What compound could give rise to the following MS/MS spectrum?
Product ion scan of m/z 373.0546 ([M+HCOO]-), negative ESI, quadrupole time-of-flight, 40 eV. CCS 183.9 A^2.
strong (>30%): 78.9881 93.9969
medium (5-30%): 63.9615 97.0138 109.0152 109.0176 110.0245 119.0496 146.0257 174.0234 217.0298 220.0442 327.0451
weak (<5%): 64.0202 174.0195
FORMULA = C13H16N2O4S2
SMILES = Cc1ccc(CNC(=O)c2ccc(CNS(C)(=O)=O)o2)s1
